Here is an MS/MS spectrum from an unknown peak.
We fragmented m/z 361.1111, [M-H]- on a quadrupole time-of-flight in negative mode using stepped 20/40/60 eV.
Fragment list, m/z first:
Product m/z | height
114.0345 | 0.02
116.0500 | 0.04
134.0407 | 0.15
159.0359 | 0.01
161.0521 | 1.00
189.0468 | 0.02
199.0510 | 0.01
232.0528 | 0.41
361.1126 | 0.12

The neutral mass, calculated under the [M-H]- assumption, is 361.1111 + 1.0073 = 362.1184 Da.
Taking C20H15FN4O2 from the 113 candidates at 10 ppm (+1.3 ppm error, RDBE 15).
Observed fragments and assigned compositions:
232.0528 C11H7FN3O2-, loss of C9H7N
161.0521 C9H6FN2-, loss of C11H8N2O2
116.0500 C8H6N-, loss of C12H8FN3O2
Fragment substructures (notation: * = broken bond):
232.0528 *NC(=O)C(=O)Nc1cnc2c(F)cccc2c1
161.0521 *Nc1cnc2c(F)cccc2c1
116.0500 *Cc1ccc(C#N)cc1
It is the C20H15FN4O2 compound drawn as N#Cc1ccc(CCNC(=O)C(=O)Nc2cnc3c(F)cccc3c2)cc1.
